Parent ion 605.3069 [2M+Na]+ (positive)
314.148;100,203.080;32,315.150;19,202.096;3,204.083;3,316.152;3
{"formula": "C15H21N3O3", "fragments": "314.148 C15H21N3NaO3+, 202.096 C9H13N3NaO+", "smiles": "O=C(NC1(C(=O)O)CCCC1)c1ccn(C2CCCC2)n1", "name": "1-(1-cyclopentyl-1H-pyrazole-3-amido)cyclopentane-1-carboxylic acid", "instrument": "Bruker timsTOF Pro 2", "collision_energy": "40 eV", "ccs": "251.8"}
